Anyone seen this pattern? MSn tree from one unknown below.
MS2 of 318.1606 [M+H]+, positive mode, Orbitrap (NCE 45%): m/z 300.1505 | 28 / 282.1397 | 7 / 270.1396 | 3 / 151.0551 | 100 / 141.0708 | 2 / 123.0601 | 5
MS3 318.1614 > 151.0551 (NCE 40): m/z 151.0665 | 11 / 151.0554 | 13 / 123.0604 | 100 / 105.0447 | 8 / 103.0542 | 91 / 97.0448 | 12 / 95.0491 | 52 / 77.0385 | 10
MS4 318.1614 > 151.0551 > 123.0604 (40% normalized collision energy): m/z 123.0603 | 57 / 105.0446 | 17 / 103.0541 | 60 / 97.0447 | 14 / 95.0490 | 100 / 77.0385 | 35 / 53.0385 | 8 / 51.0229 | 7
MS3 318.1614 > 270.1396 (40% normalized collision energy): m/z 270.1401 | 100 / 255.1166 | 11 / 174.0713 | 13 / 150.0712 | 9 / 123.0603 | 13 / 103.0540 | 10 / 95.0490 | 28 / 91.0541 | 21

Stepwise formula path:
C17H21FN3O2+ -(C8H13N3O)-> C9H8FO+ -(CO)-> C8H8F+
C17H21FN3O2+ -(CH4O2)-> C16H17FN3+
FORMULA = C17H20FN3O2
SMILES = Cc1cc(C(=O)Nc2cc(C3CCOCC3)[nH]n2)cc(C)c1F
